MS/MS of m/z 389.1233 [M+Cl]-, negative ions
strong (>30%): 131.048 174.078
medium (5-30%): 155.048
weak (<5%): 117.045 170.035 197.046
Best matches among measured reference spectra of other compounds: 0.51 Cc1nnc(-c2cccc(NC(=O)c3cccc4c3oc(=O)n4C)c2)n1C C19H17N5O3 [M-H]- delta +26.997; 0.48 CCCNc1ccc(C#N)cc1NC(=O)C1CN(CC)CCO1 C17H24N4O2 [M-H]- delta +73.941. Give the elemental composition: C16H18N8O2. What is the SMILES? Cn1nnnc1-c1cccc(NC(=O)c2cn(CC3(C)COC3)nn2)c1. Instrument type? Orbitrap ID-X. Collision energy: NCE 60.
